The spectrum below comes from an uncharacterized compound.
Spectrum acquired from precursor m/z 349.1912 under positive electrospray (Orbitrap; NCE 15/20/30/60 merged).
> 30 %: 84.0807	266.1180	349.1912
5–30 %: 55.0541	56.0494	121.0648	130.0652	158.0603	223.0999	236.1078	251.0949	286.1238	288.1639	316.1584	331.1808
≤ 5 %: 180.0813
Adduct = [M+H]+
Neutral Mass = 348.1838
Precursor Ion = C22H25N2O2+
Fragments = 266.1180 C17H16NO2+; 158.0603 C10H8NO+; 84.0807 C5H10N+
Diagnostic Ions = 84.0807 = tetrahydropyridinium (piperidine type)
Formula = C22H24N2O2
Rdbe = 12
Groups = alcohol; methoxy; secondary amine; benzene ring; pyridine; piperidine
Smiles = N1CCCCC1C(O)c1cc(-c2ccc(OC)cc2)nc2ccccc12
